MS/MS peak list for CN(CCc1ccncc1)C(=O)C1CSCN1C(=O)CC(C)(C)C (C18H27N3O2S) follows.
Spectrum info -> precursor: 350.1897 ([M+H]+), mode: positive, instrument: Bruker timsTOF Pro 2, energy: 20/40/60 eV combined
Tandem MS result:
mz  INTENSITY  ion
88.022  0.16  C3H6NS+
99.081  0.03  C6H11O+
106.065  1.00  C7H8N+
130.033  0.02  C5H8NOS+
147.059  0.07  C5H11N2OS+
186.096  0.06  C9H16NOS+
214.090  0.22  C10H16NO2S+
245.132  0.03  C11H21N2O2S+
252.118  0.05  C12H18N3OS+
350.190  0.15  C18H28N3O2S+
